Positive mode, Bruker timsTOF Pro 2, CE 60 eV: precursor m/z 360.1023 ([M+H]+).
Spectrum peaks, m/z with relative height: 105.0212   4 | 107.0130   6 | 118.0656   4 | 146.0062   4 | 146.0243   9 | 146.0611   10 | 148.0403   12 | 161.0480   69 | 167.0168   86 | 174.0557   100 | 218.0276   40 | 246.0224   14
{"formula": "C17H17N3O4S", "groups": "amide, benzene ring, thiazole", "smiles": "O=C(NC)C1CN(C(=O)c2csc(-c3ccc4c(c3)OCCO4)n2)C1"}
